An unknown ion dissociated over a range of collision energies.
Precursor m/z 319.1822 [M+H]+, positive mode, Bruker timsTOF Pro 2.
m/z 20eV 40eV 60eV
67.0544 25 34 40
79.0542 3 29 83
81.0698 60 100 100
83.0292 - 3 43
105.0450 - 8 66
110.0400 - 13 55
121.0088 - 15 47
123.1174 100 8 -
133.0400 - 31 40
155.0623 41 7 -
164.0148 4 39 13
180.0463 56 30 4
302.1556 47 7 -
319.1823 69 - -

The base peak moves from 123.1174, C9H15+, at the lowest energy to 81.0698, C6H9+, at the highest.
Which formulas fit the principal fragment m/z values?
302.1556 C18H21FNO2+, 180.0463 C9H7FNO2+, 164.0148 C8H3FNO2+, 155.0623 C7H8FN2O+, 133.0400 C7H5N2O+, 123.1174 C9H15+, 121.0088 C7H2FO+, 110.0400 C6H5FN+
Predicted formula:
C18H23FN2O2
Structure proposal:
NC(=O)c1cc(NC(=O)CC(C2CCC2)C2CCC2)ccc1F
